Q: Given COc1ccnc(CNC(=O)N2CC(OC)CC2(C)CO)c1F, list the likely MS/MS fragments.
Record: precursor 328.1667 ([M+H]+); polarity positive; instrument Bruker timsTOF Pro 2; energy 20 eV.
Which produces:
- intense (30-100%): 146.118 [C7H16NO2+] / 183.057 [C8H8FN2O2+]
- moderate (5-30%): 140.053 / 157.078 [C7H10FN2O+] / 172.098 [C8H14NO3+] / 328.168 [C15H23FN3O4+]
- faint (0-5%): 128.108 [C7H14NO+]
